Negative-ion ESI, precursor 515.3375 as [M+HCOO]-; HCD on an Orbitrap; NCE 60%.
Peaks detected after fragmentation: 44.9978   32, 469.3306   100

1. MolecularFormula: C30H46O4
